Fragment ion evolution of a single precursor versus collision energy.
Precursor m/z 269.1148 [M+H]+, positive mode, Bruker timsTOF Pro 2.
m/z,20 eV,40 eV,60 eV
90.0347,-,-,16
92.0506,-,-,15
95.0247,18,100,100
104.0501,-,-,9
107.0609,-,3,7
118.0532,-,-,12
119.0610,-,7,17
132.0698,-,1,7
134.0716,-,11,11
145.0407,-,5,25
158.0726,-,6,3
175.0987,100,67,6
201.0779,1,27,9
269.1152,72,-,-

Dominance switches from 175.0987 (C9H11N4+) to 95.0247 (C4H3N2O+) across the collision energy range.
fragments: 201.0779 C10H9N4O+; 175.0987 C9H11N4+; 95.0247 C4H3N2O+; 92.0506 C6H6N+; 90.0347 C6H4N+
formula: C13H12N6O
smiles: Cn1cnc(-c2ccc(NC(=O)c3cc[nH]n3)cc2)n1
